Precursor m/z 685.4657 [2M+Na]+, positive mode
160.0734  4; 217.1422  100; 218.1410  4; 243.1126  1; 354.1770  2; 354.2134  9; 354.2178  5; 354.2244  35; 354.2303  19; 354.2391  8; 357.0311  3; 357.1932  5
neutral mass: 331.2372
formula: C18H29N5O
smiles: CCN1CCN(C(=O)NCCC2=CCCC2)CC1c1nccn1C
instrument: Bruker timsTOF Pro 2
collision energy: 60 eV
ccs: 268.1
